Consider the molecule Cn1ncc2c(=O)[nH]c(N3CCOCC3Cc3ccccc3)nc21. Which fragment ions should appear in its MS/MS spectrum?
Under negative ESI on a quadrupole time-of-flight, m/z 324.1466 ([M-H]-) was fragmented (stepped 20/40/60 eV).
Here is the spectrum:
| mass/charge | RelativeIntensity |
| ----- | ----- |
| 131.0506 | 4 |
| 133.0659 | 12 |
| 148.0517 | 3 |
| 164.0573 | 2 |
| 174.0420 | 5 |
| 175.0498 | 6 |
| 190.0738 | 100 |
| 324.1465 | 56 |
